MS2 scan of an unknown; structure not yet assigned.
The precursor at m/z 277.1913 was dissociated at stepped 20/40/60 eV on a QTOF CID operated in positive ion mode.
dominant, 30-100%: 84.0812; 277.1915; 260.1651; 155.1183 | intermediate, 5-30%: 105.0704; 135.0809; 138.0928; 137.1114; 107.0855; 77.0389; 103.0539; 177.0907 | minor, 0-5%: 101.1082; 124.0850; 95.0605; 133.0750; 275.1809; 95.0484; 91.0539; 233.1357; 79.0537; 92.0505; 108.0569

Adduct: [M+H]+
Neutral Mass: 276.1838
Precursor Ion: C16H25N2O2+
Fragments: 260.1651 C16H22NO2+, 155.1183 C8H15N2O+, 135.0809 C9H11O+, 105.0704 C8H9+, 84.0812 C5H10N+
Neutral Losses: H3N (ammonia) to 260.1651
Diagnostic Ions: 84.0812 = tetrahydropyridinium (piperidine type), 77.0389 = phenyl
Formula: C16H24N2O2
Rdbe: 6
Groups: amide, primary amine, benzene ring, piperidine
Smiles: Cc1ccc(OCCC(=O)N2CCCC(N)C2)cc1C
